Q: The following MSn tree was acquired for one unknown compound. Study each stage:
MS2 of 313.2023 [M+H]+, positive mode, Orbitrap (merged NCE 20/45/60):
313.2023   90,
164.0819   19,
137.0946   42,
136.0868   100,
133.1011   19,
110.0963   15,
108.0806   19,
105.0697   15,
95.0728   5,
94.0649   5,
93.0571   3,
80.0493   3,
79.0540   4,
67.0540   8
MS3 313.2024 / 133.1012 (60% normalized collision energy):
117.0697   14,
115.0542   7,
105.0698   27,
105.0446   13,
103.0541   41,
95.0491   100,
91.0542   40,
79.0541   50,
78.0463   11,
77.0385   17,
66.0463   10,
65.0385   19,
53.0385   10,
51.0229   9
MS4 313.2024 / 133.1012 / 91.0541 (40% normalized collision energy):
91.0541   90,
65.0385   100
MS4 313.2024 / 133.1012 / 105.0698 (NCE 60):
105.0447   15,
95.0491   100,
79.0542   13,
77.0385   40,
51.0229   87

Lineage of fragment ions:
C18H25N4O+, minus C8H12N4O gives C10H13+, minus C3H6 gives C7H7+
C18H25N4O+, minus C8H12N4O gives C10H13+, minus C2H4 gives C8H9+
Top-ranked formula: C18H24N4O. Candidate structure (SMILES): CCc1ccc(CCNC(=O)C2CCCc3nnn(C)c32)cc1.
